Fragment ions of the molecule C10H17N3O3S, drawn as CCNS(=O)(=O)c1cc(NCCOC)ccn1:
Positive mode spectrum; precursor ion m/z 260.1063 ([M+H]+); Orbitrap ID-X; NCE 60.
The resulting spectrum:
abundant [30-100%]: m/z 93.0444 139.0863
less abundant [5-30%]: m/z 56.0493 66.0335 94.0648
low abundance [0-5%]: m/z 41.0385 67.0539 80.0492 95.0601 96.0441 111.0550 120.0679 121.0757 164.1180
